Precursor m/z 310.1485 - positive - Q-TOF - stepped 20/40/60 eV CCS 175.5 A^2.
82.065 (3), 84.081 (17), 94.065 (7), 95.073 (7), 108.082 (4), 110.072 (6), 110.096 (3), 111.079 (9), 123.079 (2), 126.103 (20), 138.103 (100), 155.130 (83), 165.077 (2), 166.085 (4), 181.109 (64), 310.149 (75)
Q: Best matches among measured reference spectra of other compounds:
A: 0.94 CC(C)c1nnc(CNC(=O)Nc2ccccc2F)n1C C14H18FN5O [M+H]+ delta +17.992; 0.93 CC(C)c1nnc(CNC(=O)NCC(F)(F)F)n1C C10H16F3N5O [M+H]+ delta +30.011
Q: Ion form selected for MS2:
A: [M+H]+
Q: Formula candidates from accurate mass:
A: C9H23N7OS2 (+2.2 ppm), C14H17F2N5O (+3.6 ppm), C8H20ClN9O2 (-5.3 ppm), C9H17F6N5 (+7.8 ppm), C13H19N5O4 (-8.0 ppm); 25 CHNOPSFCl formulas within 10 ppm
Q: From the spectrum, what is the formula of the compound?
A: C14H17F2N5O
Q: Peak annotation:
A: 181.109 C8H13N4O+, 166.085 C7H10N4O+, 155.130 C7H15N4+, 138.103 C7H12N3+, 126.103 C6H12N3+, 110.072 C5H8N3+
Q: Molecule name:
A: 1-(3,5-difluorophenyl)-3-{[4-methyl-5-(propan-2-yl)-4H-1,2,4-triazol-3-yl]methyl}urea
Q: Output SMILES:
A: CC(C)c1nnc(CNC(=O)Nc2cc(F)cc(F)c2)n1C
